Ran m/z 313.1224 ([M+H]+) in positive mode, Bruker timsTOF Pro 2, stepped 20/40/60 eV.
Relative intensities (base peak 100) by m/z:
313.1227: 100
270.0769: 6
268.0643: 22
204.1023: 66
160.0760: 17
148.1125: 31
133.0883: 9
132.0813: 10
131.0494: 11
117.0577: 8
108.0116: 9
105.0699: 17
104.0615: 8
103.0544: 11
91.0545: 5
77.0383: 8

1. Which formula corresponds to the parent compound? C14H20N2O4S
2. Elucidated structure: CC(C(=O)N1CC(O)C1)c1ccc(S(=O)(=O)N(C)C)cc1
